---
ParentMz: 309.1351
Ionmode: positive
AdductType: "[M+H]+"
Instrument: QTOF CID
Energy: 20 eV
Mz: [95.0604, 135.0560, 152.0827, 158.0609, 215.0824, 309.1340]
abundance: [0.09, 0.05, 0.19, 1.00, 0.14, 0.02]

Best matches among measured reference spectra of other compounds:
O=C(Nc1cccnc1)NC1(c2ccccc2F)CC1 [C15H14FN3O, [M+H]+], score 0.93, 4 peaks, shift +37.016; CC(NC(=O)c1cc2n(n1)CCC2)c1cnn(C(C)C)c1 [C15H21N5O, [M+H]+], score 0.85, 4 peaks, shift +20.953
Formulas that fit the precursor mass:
C17H16N4O2 (+1.6 ppm), C9H17F5N4O2 (+2.1 ppm), C17H24OS2 (+3.1 ppm); 35 CHNOPSFCl formulas within 10 ppm
What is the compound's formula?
C17H16N4O2
Precursor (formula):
C17H17N4O2+
Functional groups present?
amide; benzene ring; pyridine; indole
SMILES:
Cc1[nH]c2ccccc2c1C(=O)NCC(=O)Nc1ccccn1
